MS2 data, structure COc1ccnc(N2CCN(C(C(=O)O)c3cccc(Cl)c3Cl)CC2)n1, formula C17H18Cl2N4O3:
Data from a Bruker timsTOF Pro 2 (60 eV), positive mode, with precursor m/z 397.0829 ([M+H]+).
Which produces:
over 30% at m/z 109.0403 / 126.0671 / 152.0826.
5 to 30% at m/z 70.0295 / 83.0613 / 94.0411 / 95.0612 / 96.0449 / 110.0482 / 111.0005 / 137.0589 / 138.0670 / 150.0669 / 158.9771 / 164.0831 / 178.0983.
up to 5% at m/z 124.0513 / 124.0874 / 136.0516 / 146.9765.
CCS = 191.5
